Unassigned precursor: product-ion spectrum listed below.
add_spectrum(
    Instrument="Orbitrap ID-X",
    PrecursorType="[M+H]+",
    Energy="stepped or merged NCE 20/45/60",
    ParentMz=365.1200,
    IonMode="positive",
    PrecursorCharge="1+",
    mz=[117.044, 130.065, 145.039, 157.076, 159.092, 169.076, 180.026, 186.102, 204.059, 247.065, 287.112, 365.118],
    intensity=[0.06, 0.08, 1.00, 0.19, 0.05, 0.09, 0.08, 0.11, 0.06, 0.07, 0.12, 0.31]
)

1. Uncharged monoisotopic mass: 364.1136
2. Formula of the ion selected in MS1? C20H15F2N4O+
3. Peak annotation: 186.102 C11H12N3+; 180.026 C9H4F2NO+; 169.076 C11H9N2+; 159.092 C10H11N2+; 157.076 C10H9N2+
4. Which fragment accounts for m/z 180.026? C9H4F2NO+
5. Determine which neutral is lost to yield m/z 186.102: C9H3F2NO
6. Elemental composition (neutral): C20H14F2N4O
7. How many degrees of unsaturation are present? 15
8. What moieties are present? amide; benzene ring; indole; pyrazole; aryl fluoride
9. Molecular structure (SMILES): O=C(c1cc2c(F)ccc(F)c2[nH]1)N1Cc2cnn(-c3ccccc3)c2C1
